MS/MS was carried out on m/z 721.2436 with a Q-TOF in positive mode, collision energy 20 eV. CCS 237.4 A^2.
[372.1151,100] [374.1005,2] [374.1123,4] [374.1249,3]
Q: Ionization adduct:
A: [2M+Na]+
Q: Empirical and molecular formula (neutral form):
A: C17H20FN3O2S
Q: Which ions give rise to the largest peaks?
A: 372.1151 C17H20FN3NaO2S+
